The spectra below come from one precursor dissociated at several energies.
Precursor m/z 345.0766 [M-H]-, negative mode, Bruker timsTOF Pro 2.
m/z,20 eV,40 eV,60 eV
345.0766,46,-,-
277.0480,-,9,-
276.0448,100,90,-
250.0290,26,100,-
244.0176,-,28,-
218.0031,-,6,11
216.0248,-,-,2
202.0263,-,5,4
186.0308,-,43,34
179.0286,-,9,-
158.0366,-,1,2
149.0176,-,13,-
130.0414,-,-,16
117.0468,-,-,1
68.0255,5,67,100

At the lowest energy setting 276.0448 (C12H10N3O3S-) is the base peak; at the highest, 68.0255 (C2H2N3-) is.
Formula	C14H14N6O3S
Smiles	COC(=O)c1cc(C)nc2nc(SCCn3cncn3)[nH]c(=O)c12
